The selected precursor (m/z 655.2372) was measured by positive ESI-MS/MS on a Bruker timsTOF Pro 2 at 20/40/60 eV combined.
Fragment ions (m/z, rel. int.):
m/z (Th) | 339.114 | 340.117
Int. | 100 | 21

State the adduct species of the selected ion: [2M+Na]+
What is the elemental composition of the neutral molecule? C17H20N2O2S
